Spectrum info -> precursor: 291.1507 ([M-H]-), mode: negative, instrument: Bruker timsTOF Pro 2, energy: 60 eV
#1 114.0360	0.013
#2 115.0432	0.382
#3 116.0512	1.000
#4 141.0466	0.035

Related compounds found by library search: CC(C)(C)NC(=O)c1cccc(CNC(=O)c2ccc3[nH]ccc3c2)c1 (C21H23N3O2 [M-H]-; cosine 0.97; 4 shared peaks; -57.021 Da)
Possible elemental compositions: C19H20N2O (+1.4 ppm), C16H21FN2O2 (-2.5 ppm), C14H20F4N2 (+5.9 ppm); 16 CHNOPSFCl formulas within 10 ppm
MolecularFormula: C19H20N2O
Looking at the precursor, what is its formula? C19H19N2O-
Major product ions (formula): 141.0466 C9H5N2-, 116.0512 C8H6N-, 115.0432 C8H5N-
Can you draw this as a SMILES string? CC(C)C(NC(=O)c1c[nH]c2ccccc12)c1ccccc1
What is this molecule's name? N-(2-methyl-1-phenylpropyl)-1H-indole-3-carboxamide
